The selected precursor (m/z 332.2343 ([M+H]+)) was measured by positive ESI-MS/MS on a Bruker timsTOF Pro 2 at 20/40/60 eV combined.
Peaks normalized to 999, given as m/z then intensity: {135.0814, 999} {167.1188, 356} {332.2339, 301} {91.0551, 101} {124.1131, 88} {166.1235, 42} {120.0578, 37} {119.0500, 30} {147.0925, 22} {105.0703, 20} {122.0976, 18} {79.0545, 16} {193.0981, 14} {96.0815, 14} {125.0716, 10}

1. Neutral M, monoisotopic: 331.2260
2. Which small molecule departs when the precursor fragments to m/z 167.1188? C10H15NO
3. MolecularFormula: C19H29N3O2
4. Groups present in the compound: methoxy; tertiary amine; urea; benzene ring; piperidine
5. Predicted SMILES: COc1ccc(CN(C)C(=O)NC2CCN(C3CC3)CC2)cc1C
